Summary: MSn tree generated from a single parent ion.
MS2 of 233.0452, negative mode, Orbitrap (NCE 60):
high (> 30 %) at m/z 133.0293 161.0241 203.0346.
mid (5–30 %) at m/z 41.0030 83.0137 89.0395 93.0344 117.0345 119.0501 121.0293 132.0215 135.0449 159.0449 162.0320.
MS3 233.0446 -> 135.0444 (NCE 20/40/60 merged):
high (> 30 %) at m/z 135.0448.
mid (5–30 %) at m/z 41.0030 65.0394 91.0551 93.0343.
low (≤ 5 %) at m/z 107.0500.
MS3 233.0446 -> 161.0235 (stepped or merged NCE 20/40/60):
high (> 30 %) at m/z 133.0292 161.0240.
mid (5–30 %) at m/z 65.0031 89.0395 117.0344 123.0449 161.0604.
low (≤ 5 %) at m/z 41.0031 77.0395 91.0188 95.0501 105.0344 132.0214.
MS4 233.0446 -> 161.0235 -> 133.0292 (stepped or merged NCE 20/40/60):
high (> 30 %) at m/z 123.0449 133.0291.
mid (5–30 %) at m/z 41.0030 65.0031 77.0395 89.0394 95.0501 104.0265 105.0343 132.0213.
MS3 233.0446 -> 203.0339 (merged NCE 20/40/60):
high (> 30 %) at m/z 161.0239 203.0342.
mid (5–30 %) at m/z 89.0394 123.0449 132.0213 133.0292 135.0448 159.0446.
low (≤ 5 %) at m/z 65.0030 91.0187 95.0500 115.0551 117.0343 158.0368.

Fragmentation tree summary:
C12H9O5- -(C4H2O3)-> C8H7O2-
C12H9O5- -(C3H4O2)-> C9H5O3- -(CO)-> C8H5O2-
C12H9O5- -(CH2O)-> C11H7O4-
Adduct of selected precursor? [M-H]-. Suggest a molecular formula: C12H10O5. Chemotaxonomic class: Coumarins and derivatives / Hydroxycoumarins. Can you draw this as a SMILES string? CC(=O)c1cc2c(CO)cc(O)cc2oc1=O. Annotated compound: Armillarisin A.
